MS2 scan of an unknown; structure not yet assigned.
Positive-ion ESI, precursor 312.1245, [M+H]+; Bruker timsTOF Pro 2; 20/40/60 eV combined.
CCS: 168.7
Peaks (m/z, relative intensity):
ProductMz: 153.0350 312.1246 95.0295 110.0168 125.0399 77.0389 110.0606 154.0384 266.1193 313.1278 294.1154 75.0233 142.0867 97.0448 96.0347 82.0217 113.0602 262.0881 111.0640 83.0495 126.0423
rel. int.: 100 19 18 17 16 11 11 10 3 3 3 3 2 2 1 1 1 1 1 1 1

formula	C15H18FNO5
smiles	COc1cccc(C(=O)N2CCC(COC)(C(=O)O)C2)c1F
